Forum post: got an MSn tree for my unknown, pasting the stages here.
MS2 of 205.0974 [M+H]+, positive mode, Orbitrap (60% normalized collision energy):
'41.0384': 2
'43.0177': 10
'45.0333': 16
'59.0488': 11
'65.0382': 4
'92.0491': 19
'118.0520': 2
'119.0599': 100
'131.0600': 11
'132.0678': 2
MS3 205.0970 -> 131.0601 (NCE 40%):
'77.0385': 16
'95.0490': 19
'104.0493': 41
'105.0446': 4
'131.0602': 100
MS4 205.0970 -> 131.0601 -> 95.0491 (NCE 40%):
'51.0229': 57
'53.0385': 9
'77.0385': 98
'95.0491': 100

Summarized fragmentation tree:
C11H13N2O2+ -(C3H6O2)-> C8H7N2+
formula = C11H12N2O2
smiles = CC(Cn1cnc2ccccc21)C(=O)O
